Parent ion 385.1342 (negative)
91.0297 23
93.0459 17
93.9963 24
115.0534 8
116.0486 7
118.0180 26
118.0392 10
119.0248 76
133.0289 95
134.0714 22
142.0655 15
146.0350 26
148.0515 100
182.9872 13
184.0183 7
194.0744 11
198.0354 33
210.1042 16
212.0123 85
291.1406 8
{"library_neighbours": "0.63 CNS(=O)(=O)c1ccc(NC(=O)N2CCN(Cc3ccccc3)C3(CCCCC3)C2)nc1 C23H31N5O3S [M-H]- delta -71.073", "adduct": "[M-H]-", "formula": "C19H22N4O3S", "fragments": "212.0123 C7H6N3O3S-; 148.0515 C7H6N3O-; 146.0350 C7H4N3O-; 119.0248 C6H3N2O-; 118.0180 C6H2N2O-", "smiles": "C1CC2(C1)CN(C(=O)Nc1ccc(S(=O)(=O)NC)cn1)C2c1ccccc1", "instrument": "Bruker timsTOF Pro 2", "collision_energy": "60 eV", "ccs": "276.4"}
